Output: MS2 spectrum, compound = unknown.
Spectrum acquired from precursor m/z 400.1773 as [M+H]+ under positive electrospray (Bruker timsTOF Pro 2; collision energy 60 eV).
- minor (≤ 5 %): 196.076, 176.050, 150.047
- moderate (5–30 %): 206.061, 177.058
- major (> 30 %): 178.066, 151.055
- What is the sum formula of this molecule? C23H21N5O2
- Can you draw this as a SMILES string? N#Cc1ccccc1-c1ccccc1C(=O)N1CCCC(c2n[nH]cc2C(N)=O)C1
